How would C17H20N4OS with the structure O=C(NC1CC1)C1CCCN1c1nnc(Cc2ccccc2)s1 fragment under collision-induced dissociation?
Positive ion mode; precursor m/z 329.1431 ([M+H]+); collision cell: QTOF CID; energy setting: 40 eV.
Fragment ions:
**High (above 30% of base peak)** 175.033 [C9H7N2S+] 244.091 [C13H14N3S+]
**Mid (5-30%)** 91.055 [C7H7+]
**Low (below 5%)** 117.058
CCS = 182.2
